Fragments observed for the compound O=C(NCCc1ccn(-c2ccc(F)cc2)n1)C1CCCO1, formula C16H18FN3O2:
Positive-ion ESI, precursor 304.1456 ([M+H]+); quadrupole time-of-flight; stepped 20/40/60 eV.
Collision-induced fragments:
major, 30-100%: 189.083; 206.110; 304.147
moderate, 5-30%: 71.050; 109.045; 216.094; 286.136
minor, 0-5%: 95.030; 122.041; 136.056; 137.052; 148.056; 162.072
CCS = 170.2
